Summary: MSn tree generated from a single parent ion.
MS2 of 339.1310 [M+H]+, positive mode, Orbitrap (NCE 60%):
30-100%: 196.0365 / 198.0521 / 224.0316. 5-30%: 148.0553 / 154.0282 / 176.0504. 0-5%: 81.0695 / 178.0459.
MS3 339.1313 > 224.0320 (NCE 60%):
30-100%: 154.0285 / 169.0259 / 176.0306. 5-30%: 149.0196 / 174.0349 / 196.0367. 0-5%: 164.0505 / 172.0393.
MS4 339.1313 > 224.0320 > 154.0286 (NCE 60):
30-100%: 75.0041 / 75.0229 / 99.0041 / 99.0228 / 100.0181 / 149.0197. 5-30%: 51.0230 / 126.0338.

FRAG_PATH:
C17H18F3N2O2+ -(C6H13NO)-> C11H5F3NO+ -(CHF3)-> C10H4NO+
Formula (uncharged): C17H17F3N2O2. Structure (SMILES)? C1OCCCC1CNC(=O)c1cnc2ccccc2c1C(F)(F)F.
